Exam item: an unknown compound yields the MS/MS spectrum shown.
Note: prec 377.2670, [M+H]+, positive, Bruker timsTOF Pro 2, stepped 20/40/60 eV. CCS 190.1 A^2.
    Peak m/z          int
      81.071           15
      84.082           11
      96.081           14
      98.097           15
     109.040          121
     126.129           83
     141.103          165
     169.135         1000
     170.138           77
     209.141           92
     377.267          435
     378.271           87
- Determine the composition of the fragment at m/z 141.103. C7H13N2O+
- What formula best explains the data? C19H32N6O2
- rdbe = 7
- Title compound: N-[(1-ethylpiperidin-2-yl)methyl]-4-(1-methyl-1H-pyrazole-4-amido)piperidine-1-carboxamide
- 2D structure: CCN1CCCCC1CNC(=O)N1CCC(NC(=O)c2cnn(C)c2)CC1
